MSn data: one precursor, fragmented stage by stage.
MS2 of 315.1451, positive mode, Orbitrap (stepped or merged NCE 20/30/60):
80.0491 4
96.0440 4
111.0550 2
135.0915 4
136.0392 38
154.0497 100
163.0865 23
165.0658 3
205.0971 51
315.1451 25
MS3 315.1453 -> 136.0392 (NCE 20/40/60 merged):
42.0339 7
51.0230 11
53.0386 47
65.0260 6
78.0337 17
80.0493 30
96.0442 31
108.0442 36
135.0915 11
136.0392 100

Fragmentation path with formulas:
C16H19N4O3+ -(C9H13N3O)-> C7H6NO2+
Give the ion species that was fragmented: [M+H]+. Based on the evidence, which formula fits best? C16H18N4O3. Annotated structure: n1nc(C)ccc1OC1CCN(C(=O)c2cccn(C)c2=O)C1.
